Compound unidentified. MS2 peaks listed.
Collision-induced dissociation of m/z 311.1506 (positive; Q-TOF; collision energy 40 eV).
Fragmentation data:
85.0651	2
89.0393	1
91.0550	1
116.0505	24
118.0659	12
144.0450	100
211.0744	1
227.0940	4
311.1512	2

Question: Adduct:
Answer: [M+H]+
Question: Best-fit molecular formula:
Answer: C17H18N4O2
Question: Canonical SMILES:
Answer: n1(CC2CCCO2)cc(NC(=O)c2ccc3[nH]ccc3c2)cn1
